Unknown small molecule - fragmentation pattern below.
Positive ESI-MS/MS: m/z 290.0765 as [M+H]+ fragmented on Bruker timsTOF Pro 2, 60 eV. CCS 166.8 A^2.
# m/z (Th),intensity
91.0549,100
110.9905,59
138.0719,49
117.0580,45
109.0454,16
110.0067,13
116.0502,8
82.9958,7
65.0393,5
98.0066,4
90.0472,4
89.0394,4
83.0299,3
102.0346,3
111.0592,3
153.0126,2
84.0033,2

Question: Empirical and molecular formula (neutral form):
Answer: C14H12FN3OS
Question: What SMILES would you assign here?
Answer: Cc1cccc(F)c1NCc1nnc(-c2cccs2)o1
